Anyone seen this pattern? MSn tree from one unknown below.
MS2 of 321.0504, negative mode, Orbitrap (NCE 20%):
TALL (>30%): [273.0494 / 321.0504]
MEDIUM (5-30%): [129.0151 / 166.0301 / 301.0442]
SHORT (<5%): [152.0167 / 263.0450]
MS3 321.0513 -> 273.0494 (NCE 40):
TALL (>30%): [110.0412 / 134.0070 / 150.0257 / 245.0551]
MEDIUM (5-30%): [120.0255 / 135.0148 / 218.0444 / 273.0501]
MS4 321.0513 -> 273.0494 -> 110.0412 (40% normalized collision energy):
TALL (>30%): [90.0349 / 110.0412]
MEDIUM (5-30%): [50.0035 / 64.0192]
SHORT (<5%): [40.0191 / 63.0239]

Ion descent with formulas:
C15H11F2N2O2S- -(CHFO)-> C14H10FN2OS-
1. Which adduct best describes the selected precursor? [M-H]-
2. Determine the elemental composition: C15H12F2N2O2S
3. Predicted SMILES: Cc1sc(NC(=O)COc2ccc(F)cc2F)c(C#N)c1C
